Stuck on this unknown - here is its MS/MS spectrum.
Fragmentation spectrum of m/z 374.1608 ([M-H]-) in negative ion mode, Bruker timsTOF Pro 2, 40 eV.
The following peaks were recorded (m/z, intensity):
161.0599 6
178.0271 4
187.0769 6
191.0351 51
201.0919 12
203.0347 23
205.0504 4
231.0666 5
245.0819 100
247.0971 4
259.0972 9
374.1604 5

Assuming [M-H]-, subtracting the adduct gives 374.1608 + 1.0073 = 375.1681 Da for the neutral.
Accurate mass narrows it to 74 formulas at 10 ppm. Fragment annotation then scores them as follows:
C18H27F2NO3S +0.3 ppm, 100%
C20H25NO6 -0.3 ppm, 100%
C21H26FNO2S +3.3 ppm, 100%
C21H21N5O2 -3.9 ppm, 100%
C11H24F3N7O2S +4.4 ppm, 100%
Explained-intensity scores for C20H25NO6 and C21H21N5O2 are indistinguishable; the molecular formula is C20H25NO6 (-0.3 ppm, RDBE 9).
Sub-formulas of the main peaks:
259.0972 C15H15O4-, loss of C5H9NO2
245.0819 C14H13O4-, loss of C6H11NO2
231.0666 C13H11O4-, loss of C7H13NO2
205.0504 C11H9O4-, loss of C9H15NO2
201.0919 C13H13O2-, loss of C7H11NO4
191.0351 C10H7O4-, loss of C10H17NO2
187.0769 C12H11O2-, loss of C8H13NO4
178.0271 C9H6O4-, loss of C11H18NO2
161.0599 C10H9O2-, loss of C10H15NO4
Suggested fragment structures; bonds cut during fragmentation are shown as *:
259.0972 *CC(C)=CCc1c(O)c2c(c(C)c1OC)COC2=O
245.0819 *C(C)=CCc1c(O)c2c(c(C)c1OC)COC2=O
205.0504 *Cc1c(O)c2c(c(C)c1OC)COC2=O
191.0351 *c1c(O)c2c(c(C)c1OC)COC2=O
Formula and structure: C20H25NO6; COc1c(C)c2c(c(O)c1CC=C(C)CCC(=O)N1CC(O)C1)C(=O)OC2
